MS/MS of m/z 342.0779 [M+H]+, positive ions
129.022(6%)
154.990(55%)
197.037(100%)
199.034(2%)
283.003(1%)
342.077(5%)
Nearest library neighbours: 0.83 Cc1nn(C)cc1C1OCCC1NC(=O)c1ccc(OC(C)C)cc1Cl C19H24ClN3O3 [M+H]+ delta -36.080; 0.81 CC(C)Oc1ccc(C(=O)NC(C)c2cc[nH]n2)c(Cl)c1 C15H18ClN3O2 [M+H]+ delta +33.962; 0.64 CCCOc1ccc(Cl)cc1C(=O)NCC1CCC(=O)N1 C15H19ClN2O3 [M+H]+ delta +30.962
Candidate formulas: C15H17Cl2N3O2 (+2.5 ppm), C10H19N3O6S2 (-2.6 ppm), C21H12ClN3 (-4.0 ppm), C11H15ClF3N5S (+5.1 ppm); 97 CHNOPSFCl formulas within 10 ppm
Neutral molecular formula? C15H17Cl2N3O2
Fragment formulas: 197.037 C10H10ClO2+, 154.990 C7H4ClO2+, 129.022 C5H6ClN2+
Structure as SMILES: CC(C)Oc1ccc(C(=O)NCc2nn(C)cc2Cl)c(Cl)c1
Instrument: Bruker timsTOF Pro 2
CE: 20 eV
Collision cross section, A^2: 182.4
